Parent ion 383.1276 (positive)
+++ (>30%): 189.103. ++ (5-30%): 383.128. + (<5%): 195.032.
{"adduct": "[M+H]+", "neutral_mass": "382.1197", "formula": "C20H19ClN4O2", "fragments": "189.103 C11H13N2O+", "smiles": "CC(Nc1ccc2c(c1)NC(=O)CC2)c1nc(Cc2ccc(Cl)cc2)no1", "instrument": "Bruker timsTOF Pro 2", "collision_energy": "20 eV", "ccs": "181.3"}
